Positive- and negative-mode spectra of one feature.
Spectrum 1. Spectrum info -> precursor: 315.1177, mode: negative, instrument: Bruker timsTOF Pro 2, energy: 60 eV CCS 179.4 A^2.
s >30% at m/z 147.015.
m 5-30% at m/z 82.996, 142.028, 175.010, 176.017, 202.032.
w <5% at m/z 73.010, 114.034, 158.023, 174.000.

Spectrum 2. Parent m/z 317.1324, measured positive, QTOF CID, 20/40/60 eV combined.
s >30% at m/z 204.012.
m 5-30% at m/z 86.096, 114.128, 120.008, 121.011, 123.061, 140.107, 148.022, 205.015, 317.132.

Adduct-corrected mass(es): 316.1250 from 315.1177 as [M-H]-; 316.1251 from 317.1324 as [M+H]+.
Formula: C17H20N2O2S
Fragments: from the [M-H]- precursor, 176.017 C9H6NOS-, 175.010 C9H5NOS-, 174.000 C9H4NOS-, 147.015 C8H5NS-, 82.996 C4H3S-
Smiles: CCC1CCCCN1C(=O)c1ccc(-c2cccs2)[nH]c1=O
Name: 3-(2-ethylpiperidine-1-carbonyl)-6-(thiophen-2-yl)-1,2-dihydropyridin-2-one
